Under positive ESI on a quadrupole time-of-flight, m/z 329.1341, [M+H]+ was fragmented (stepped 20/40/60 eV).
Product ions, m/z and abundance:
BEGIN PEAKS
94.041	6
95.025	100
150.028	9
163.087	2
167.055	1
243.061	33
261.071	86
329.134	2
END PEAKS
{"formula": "C13H15F3N6O", "smiles": "O=C(NCc1nc(C(F)(F)F)n[nH]1)c1ccnn1C1CCCC1"}
